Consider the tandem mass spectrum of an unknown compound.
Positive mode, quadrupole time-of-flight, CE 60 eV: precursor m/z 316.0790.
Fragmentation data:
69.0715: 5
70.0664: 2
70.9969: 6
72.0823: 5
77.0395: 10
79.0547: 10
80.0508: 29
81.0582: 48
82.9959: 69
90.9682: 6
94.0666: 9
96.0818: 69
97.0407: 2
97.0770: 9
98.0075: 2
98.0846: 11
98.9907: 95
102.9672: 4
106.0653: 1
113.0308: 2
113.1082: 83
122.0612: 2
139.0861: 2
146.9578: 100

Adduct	[M+H]+
Neutral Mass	315.0711
Precursor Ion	C12H18N3O3S2+
Fragments	146.9578 C4H3O2S2+, 113.1082 C6H13N2+, 82.9959 C4H3S+
Formula	C12H17N3O3S2
Rdbe	6
Groups	sulfonamide, thiophene
Smiles	CC(C)CCc1noc(CNS(=O)(=O)c2cccs2)n1
